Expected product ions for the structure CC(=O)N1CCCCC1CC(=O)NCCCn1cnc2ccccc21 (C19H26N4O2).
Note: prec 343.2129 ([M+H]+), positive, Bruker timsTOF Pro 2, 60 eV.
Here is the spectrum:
```text
1) 79.054=3 C6H7+
2) 81.070=10 C6H9+
3) 84.081=100 C5H10N+
4) 98.097=3 C6H12N+
5) 100.076=4 C5H10NO+
6) 108.081=4 C7H10N+
7) 109.065=3 C7H9O+
8) 125.108=5 C7H13N2+
9) 126.092=9 C7H12NO+
```
